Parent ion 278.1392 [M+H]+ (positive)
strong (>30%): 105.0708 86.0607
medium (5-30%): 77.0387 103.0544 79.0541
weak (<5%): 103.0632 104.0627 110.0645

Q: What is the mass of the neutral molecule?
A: 277.1314
Q: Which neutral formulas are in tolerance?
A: C15H19NO4 (+1.9 ppm), C16H15N5 (-3.0 ppm), C13H24FNS2 (-5.4 ppm); 15 CHNOPSFCl formulas within 10 ppm
Q: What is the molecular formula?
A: C15H19NO4
Q: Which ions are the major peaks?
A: 105.0708 C8H9+; 86.0607 C4H8NO+; 77.0387 C6H5+
Q: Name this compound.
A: 2-{4-[2-(4-methylphenyl)acetyl]morpholin-3-yl}acetic acid
Q: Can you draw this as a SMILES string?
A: N1(C(=O)Cc2ccc(C)cc2)CCOCC1CC(=O)O
Q: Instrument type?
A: Bruker timsTOF Pro 2
Q: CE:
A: 60 eV
Q: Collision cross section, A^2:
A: 162.3
